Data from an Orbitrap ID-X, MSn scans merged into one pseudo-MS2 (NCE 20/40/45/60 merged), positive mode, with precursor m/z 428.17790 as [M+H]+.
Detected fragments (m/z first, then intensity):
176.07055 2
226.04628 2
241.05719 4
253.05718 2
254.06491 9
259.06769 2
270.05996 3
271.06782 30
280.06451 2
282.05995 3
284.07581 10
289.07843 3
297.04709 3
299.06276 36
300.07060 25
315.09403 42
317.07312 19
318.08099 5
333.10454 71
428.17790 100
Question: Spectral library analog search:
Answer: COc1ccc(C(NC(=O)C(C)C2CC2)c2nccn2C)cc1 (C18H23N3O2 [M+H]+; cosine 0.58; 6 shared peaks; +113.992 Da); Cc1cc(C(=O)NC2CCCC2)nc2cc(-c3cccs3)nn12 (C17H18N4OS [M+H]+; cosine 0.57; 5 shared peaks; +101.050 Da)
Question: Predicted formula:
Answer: C23H23F2N3O3
Question: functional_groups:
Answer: amide; methoxy; aniline nitrogen; benzene ring; pyridine; piperidine; aryl fluoride
Question: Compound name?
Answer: N-(3,4-DIFLUOROPHENYL)-6,7-DIMETHOXY-2-(PIPERIDINE-1-CARBONYL)QUINOLIN-4-AMINE
Question: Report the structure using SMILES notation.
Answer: C1CCCCN1C(=O)c1cc(Nc2ccc(F)c(F)c2)c2cc(OC)c(OC)cc2n1
